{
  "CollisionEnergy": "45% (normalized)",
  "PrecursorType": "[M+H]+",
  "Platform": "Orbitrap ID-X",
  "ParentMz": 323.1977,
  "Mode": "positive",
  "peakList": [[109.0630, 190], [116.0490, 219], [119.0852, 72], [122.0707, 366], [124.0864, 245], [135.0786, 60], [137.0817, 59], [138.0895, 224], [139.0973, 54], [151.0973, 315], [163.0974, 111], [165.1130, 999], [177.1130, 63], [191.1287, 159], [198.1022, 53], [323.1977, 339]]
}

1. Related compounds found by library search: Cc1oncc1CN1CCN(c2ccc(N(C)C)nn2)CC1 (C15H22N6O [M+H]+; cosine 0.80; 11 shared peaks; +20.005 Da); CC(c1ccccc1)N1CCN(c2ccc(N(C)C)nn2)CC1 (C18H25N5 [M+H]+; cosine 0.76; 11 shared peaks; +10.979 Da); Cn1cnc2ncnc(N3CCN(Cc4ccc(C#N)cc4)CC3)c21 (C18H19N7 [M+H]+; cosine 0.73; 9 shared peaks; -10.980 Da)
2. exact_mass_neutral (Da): 322.1906
3. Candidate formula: C18H22N6
4. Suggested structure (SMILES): CN(C)c1ccc(N2CCN(Cc3ccc(C#N)cc3)CC2)nn1
